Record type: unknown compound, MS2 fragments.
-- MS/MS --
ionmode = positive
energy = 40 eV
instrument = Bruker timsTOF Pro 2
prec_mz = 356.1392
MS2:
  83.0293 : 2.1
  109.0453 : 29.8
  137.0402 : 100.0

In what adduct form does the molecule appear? [M+H]+. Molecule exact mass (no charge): 355.1308. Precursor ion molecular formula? C17H18F4N3O+. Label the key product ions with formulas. 137.0402 C8H6FO+; 109.0453 C7H6F+. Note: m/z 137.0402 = C8H6FO+. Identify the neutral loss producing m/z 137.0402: C9H12F3N3. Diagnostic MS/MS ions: 109.0453 = fluorobenzyl. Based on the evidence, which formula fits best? C17H17F4N3O. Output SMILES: Cc1ccc(F)cc1C(=O)N1CCCC(c2ncc(C(F)(F)F)[nH]2)C1.
